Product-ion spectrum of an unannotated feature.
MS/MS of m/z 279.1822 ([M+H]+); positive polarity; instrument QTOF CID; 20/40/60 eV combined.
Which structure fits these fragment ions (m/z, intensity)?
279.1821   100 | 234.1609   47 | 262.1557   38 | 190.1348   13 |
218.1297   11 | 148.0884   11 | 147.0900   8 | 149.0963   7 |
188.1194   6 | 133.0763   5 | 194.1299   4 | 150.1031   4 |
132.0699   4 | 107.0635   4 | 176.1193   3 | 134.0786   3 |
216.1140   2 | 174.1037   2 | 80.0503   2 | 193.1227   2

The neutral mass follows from [M+H]+ as 279.1822 - 1.0073 = 278.1749 Da.
Only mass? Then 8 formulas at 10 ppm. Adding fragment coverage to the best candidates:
C11H23FN4O3 -1.8 ppm, 69%
C14H22N4O2 +2.3 ppm, 88%
C12H27N2O3P -3.6 ppm, 84%
C9H23ClN8 +5.4 ppm, 45%
Note: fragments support C14H22N4O2 best. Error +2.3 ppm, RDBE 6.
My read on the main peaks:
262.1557 C14H20N3O2+, loss of ammonia (H3N)
234.1609 C13H20N3O+, loss of formamide (or NH3 + CO) (CH3NO)
218.1297 C12H16N3O+, loss of C2H7NO
190.1348 C11H16N3+, loss of C3H7NO2
188.1194 C11H14N3+, loss of C3H9NO2
148.0884 C8H10N3+, loss of C6H13NO2
133.0763 C8H9N2+, loss of C6H14N2O2
Substructures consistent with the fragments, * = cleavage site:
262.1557 *C(C)(C)C(=O)Nc1ccc(N2CCOCC2)nc1C
Candidate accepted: Cc1nc(N2CCOCC2)ccc1NC(=O)C(C)(C)N, C14H22N4O2.
Some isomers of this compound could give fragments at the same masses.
